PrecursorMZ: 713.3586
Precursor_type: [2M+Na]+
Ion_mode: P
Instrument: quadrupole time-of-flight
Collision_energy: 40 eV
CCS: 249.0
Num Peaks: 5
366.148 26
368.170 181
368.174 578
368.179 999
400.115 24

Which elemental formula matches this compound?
C19H24FN3O2
